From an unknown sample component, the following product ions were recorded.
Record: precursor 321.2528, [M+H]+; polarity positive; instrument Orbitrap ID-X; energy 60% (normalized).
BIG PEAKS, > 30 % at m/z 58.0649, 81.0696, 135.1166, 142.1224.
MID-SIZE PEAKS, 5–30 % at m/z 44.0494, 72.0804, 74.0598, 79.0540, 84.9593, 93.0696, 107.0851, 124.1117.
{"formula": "C19H32N2O2", "smiles": "OC1CCCC1CN(C)CC(=O)NC12CC3CC(CC(C3)C1)C2"}
